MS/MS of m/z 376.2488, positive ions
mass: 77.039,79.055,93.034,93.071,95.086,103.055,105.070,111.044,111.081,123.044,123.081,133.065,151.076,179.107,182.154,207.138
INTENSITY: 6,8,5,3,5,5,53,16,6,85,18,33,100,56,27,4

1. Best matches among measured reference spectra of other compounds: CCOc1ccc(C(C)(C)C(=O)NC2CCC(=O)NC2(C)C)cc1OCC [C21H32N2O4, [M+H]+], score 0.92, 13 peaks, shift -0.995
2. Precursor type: [M+H]+
3. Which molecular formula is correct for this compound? C22H33NO4
4. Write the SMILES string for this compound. CCOc1ccc(C(C)(C)C(=O)N2CCC3(CCCOC3)C2)cc1OCC
5. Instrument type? Bruker timsTOF Pro 2
6. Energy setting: 60 eV
7. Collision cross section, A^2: 195.0
